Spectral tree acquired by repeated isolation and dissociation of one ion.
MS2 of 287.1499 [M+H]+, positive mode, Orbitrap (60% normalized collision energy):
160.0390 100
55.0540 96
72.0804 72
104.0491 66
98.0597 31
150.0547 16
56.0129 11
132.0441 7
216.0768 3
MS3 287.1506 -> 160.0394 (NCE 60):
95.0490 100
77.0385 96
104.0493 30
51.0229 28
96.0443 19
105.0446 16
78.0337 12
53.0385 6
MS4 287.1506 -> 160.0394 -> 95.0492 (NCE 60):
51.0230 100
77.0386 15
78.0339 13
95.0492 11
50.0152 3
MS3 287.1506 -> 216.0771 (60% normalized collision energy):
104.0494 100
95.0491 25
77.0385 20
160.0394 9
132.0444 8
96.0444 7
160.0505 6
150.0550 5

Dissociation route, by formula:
C15H19N4O2+ -(C4H9N)-> C11H10N3O2+
Question: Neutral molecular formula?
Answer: C15H18N4O2
Question: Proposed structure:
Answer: Cc1noc(-c2ccc(C)c(NC(=O)N3CCCC3)c2)n1
